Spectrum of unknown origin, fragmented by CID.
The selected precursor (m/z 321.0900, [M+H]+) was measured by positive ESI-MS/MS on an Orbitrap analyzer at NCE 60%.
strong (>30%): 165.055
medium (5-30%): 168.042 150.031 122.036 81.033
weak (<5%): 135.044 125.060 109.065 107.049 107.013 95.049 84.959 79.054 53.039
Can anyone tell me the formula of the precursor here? C15H17N2O4S+
Which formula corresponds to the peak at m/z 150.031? C8H6O3+
Name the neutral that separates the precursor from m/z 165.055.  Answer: C6H8N2OS
Formula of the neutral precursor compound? C15H16N2O4S
Output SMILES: o1cccc1CNC(=S)NC(=O)c1c(OC)cccc1OC
